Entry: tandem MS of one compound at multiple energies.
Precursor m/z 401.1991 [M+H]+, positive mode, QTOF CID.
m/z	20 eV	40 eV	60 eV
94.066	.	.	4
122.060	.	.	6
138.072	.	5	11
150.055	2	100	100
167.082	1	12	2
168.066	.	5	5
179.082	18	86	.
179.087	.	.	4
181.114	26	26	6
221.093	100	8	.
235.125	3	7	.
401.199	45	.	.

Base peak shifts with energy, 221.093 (C11H13N2O3+) first, then 150.055 (C8H8NO2+) at the top of the ramp.
Formula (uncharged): C21H25FN4O3. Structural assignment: c1cc(N2CCN(C(=O)CCNC(=O)c3coc(CC4CC4)n3)CC2)ccc1F.
